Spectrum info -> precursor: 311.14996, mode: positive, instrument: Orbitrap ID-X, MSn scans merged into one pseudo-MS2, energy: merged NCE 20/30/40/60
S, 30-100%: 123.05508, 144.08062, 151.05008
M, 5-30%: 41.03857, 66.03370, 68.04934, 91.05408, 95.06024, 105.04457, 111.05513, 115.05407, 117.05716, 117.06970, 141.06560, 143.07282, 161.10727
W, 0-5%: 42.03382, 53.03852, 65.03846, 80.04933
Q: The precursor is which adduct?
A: [M+H]+
Q: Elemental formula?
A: C17H18N4O2
Q: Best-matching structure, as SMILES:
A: N(CCc1c[nH]c2ccccc12)C(=O)Cn1nc(C)ccc1=O
